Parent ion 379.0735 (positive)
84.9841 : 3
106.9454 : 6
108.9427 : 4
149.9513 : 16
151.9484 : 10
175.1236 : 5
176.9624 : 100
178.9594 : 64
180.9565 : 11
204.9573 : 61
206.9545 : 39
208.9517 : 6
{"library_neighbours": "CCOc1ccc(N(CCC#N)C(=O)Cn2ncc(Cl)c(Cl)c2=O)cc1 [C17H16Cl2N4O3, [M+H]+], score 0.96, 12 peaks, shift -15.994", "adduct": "[M+H]+", "candidate_formulas": "C14H17Cl2FN4O3 (+0.1 ppm), C17H16Cl2N4O2 (+3.2 ppm), C12H21ClF2N2O3S2 (+3.2 ppm), C13H20ClN4O3PS (-5.3 ppm); 183 CHNOPSFCl formulas within 10 ppm", "formula": "C17H16Cl2N4O2", "smiles": "Cc1ccc(N(CCC#N)C(=O)Cn2ncc(Cl)c(Cl)c2=O)cc1C", "instrument": "Bruker timsTOF Pro 2", "collision_energy": "20/40/60 eV combined", "ccs": "182.2"}
